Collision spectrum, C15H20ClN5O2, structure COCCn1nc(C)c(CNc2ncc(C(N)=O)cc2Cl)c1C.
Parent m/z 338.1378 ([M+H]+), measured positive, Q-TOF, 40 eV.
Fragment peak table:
#,m/z,height,assignment
1,82.0653,22,
2,94.0656,37,C6H8N+
3,97.0786,33,
4,109.0765,494,C6H9N2+
5,123.0922,173,C7H11N2+
6,135.0922,284,C8H11N2+
7,155.0010,27,C6H4ClN2O+
8,155.1183,120,C8H15N2O+
9,167.0014,23,C7H4ClN2O+
10,167.1185,999,C9H15N2O+
11,184.0280,181,C7H7ClN3O+
